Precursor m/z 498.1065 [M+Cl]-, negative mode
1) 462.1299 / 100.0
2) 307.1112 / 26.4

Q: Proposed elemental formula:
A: C22H23F2N3O4S
Q: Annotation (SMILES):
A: CCN(CC)C(=O)Cn1cc(S(=O)(=O)CC(=O)Nc2ccc(F)cc2F)c2ccccc21
Q: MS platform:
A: Orbitrap ID-X
Q: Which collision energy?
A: NCE 15%
